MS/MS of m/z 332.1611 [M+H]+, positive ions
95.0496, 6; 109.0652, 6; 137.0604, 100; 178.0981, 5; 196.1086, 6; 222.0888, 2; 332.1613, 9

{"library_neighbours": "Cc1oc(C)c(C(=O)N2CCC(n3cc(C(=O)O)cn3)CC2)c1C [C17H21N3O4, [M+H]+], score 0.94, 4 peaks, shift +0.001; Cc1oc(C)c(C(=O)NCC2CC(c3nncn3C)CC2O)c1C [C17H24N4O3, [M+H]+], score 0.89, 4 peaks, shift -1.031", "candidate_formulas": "C17H27ClFNS (+0.4 ppm), C10H27ClN5O3P (-0.5 ppm), C17H21N3O4 (+1.9 ppm), C11H22N7O3P (+5.0 ppm), C9H26ClN7O2S (-5.7 ppm); 44 CHNOPSFCl formulas within 10 ppm", "formula": "C17H21N3O4", "fragments": "196.1086 C9H14N3O2+, 178.0981 C9H12N3O+, 137.0604 C8H9O2+, 109.0652 C7H9O+, 95.0496 C6H7O+", "groups": "carboxylic acid; amide; piperidine; furan; pyrazole", "smiles": "Cc1oc(C)c(C(=O)N2CCCCC2c2[nH]ncc2C(=O)O)c1C", "name": "5-[1-(2,4,5-trimethylfuran-3-carbonyl)piperidin-2-yl]-1H-pyrazole-4-carboxylic acid", "instrument": "Bruker timsTOF Pro 2", "collision_energy": "stepped 20/40/60 eV", "ccs": "173.4"}
